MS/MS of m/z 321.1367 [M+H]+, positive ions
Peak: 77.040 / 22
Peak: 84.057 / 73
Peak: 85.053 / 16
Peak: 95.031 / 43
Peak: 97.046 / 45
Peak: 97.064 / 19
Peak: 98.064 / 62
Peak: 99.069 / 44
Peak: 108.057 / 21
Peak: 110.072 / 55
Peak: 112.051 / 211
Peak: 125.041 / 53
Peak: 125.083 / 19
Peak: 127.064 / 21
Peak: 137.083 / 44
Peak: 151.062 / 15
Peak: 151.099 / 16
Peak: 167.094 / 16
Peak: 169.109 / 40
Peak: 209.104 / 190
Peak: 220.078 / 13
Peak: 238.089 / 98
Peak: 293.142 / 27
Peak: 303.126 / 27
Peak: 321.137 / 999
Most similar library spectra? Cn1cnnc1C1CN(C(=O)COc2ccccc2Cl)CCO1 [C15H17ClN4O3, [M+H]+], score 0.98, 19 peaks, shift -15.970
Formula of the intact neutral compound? C15H17FN4O3
Major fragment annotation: 238.089 C12H13FNO3+; 125.041 C7H6FO+; 97.046 C6H6F+; 95.031 C6H4F+; 84.057 C3H6N3+
In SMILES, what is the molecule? Cn1cnnc1C1CN(C(=O)COc2ccccc2F)CCO1
Which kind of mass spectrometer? Bruker timsTOF Pro 2
Energy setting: 20/40/60 eV combined
Collision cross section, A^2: 167.2
